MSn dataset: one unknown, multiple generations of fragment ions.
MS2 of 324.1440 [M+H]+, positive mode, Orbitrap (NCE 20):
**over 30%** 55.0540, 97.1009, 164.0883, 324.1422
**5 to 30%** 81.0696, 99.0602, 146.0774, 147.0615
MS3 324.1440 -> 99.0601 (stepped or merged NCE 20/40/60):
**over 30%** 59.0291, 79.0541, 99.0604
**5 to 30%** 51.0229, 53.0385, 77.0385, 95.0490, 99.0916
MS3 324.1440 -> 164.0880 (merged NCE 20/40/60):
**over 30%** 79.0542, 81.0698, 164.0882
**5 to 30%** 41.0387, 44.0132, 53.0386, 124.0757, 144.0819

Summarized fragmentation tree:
C14H24F2NO3S+ -(C8H16FNO3S)-> C6H8F+
C14H24F2NO3S+ -(C7H12O2S)-> C7H12F2NO+
Q: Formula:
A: C14H23F2NO3S
Q: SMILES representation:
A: O=C(NS(=O)(=O)CC1CCCCC1)C1CCCC1C(F)F
